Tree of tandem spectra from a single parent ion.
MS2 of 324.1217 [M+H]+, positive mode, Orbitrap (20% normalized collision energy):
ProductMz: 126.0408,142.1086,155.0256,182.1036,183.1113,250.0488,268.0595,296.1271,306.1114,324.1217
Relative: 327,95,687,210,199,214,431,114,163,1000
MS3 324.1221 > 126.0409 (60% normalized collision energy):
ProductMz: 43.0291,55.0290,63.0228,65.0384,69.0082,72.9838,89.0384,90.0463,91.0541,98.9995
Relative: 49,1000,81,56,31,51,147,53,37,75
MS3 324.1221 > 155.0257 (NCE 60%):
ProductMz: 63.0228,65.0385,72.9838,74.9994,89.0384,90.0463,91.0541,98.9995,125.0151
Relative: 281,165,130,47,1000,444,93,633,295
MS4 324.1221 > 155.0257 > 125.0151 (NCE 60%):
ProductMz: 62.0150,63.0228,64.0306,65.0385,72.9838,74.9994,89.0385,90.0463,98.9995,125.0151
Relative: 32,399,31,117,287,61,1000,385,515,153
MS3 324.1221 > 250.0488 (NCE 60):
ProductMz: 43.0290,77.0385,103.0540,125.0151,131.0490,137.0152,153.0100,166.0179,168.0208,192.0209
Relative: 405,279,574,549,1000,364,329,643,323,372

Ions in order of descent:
C14H19ClN5O2+ -(C11H15ClO)-> C3H4N5O+
C14H19ClN5O2+ -(C6H11N5O)-> C8H8ClO+ -(CH2O)-> C7H6Cl+
C14H19ClN5O2+ -(C4H10O)-> C10H9ClN5O+
formula: C14H18ClN5O2
smiles: n1nn(CCCC)nc1NC(=O)COc1ccc(Cl)cc1C
